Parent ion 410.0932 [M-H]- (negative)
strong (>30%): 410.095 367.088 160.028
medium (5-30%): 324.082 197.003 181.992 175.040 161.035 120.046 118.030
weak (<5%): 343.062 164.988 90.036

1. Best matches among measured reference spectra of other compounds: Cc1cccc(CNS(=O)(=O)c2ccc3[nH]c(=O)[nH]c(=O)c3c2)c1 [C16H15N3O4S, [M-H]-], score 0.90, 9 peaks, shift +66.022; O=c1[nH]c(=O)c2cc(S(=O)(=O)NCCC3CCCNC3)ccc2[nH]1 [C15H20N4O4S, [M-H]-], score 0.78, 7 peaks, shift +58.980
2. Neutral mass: 411.1001
3. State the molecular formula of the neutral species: C19H17N5O4S
4. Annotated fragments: 197.003 C7H5N2O3S-; 161.035 C8H5N2O2-
5. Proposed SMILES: O=c1[nH]c(=O)c2cc(S(=O)(=O)NCc3cccc(Cn4ccnc4)c3)ccc2[nH]1
6. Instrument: Bruker timsTOF Pro 2
7. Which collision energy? 40 eV
8. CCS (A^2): 184.8
